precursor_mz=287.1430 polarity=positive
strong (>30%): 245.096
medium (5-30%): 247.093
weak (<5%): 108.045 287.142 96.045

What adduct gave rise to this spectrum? [M+H]+. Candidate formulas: C13H22N2O3S (+2.1 ppm), C8H17F3N6O2 (-2.7 ppm), C10H20F2N2O5 (+5.9 ppm); 27 CHNOPSFCl formulas within 10 ppm. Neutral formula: C13H22N2O3S. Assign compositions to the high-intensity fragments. 245.096 C10H17N2O3S+, 108.045 C6H6NO+. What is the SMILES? S(=O)(=O)(CCCC)NCc1ccc(OC(C)C)nc1. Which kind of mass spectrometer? Bruker timsTOF Pro 2. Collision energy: 20 eV. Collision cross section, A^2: 173.1.
